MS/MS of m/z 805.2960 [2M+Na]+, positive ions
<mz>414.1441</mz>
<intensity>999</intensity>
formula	C22H21N3O4
precursor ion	C44H42N6NaO8+
instrument	Bruker timsTOF Pro 2
collision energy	60 eV
ccs	285.9
